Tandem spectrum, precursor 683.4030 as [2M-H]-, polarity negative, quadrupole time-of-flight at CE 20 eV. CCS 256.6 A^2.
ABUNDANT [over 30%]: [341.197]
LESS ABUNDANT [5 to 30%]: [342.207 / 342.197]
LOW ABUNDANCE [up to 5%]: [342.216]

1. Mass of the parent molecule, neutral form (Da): 342.2056
2. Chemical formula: C19H26N4O2
3. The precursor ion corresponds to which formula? C38H51N8O4-
